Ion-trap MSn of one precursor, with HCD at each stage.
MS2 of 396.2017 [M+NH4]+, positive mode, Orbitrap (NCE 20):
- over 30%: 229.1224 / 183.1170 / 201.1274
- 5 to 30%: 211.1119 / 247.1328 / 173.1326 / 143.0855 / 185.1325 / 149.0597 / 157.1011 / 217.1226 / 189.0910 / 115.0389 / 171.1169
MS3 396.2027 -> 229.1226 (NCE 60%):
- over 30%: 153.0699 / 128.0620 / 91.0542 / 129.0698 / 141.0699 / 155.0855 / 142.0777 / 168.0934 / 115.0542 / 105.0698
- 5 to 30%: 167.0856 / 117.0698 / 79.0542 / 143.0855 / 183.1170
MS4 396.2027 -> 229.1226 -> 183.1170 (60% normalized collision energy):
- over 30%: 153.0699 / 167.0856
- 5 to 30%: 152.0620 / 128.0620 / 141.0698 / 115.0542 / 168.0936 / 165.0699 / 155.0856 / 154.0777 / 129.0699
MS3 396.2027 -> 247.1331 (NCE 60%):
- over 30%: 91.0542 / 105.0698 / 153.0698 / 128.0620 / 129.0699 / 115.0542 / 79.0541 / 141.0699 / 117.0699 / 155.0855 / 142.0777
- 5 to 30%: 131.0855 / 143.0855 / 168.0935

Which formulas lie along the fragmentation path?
C20H30NO7+ -(C5H13NO5)-> C15H17O2+ -(CH2O2)-> C14H15+
C20H30NO7+ -(C5H11NO4)-> C15H19O3+
Question: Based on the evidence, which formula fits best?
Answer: C20H26O7
Question: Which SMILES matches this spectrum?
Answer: C=C(C(=O)OC1CC(C)=CCCC(CO)=CC2OC(=O)C(=C)C21)C(O)CO
Question: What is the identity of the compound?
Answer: cnicin
